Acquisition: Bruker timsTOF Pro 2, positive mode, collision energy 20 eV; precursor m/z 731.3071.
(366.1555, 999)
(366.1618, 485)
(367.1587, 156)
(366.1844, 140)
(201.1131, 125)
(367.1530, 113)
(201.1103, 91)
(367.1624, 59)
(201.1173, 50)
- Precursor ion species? [2M+H]+
- What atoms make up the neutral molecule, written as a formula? C19H19N5O3
- Which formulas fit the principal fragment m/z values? 366.1555 C19H20N5O3+; 201.1131 C11H13N4+
- Substructure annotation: amide; benzene ring; furan
- Give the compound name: N-{1-oxo-1-[3-(4-phenyl-1H-1,2,3-triazol-1-yl)azetidin-1-yl]propan-2-yl}furan-3-carboxamide
- Suggested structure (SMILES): c1ccccc1-c1cn(C2CN(C(=O)C(C)NC(=O)c3ccoc3)C2)nn1
